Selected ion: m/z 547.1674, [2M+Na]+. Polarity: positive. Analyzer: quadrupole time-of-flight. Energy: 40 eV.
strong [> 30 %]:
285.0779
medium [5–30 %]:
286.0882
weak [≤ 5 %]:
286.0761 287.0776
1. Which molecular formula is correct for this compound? C12H14N4OS
2. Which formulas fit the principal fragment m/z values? 285.0779 C12H14N4NaOS+
